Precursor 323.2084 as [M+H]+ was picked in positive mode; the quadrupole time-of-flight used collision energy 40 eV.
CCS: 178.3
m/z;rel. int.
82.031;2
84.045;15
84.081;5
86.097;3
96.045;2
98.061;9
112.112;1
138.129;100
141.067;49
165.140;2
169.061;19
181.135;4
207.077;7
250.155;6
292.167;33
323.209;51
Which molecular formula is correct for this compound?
C16H26N4O3
SMILES:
CN1C(=O)CCC(NC(=O)NC2CC(N3CCCCC3)C2)C1=O
